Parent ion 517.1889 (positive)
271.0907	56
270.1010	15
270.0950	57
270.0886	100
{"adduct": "[2M+Na]+", "formula": "C14H14FNO2", "instrument": "Bruker timsTOF Pro 2", "collision_energy": "20 eV"}
